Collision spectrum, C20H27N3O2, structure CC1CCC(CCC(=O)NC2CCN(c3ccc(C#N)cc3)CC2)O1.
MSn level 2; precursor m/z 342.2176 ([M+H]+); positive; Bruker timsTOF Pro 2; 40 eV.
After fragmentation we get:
67.054 7
77.039 3
79.054 13
81.070 72
85.029 7
93.070 5
95.086 65
99.081 6
105.070 3
123.081 24
129.045 4
131.061 12
141.091 3
157.076 11
183.092 7
185.108 100
202.135 17
CCS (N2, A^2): 189.0
